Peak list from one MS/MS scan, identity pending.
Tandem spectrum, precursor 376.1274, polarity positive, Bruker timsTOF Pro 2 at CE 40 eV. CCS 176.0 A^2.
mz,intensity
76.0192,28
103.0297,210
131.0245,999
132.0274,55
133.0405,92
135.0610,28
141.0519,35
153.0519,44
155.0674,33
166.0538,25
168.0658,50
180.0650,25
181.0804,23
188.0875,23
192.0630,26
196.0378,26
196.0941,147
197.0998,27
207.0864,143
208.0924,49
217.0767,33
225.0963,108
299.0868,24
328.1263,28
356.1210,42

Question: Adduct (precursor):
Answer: [M+H]+
Question: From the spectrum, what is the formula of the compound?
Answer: C19H16F3N3O2
Question: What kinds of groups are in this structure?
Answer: amide, nitrile, benzene ring, pyridine, morpholine, trifluoromethyl
Question: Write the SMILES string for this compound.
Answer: CC1COC(c2cccc(C(F)(F)F)c2)CN1C(=O)c1cnccc1C#N
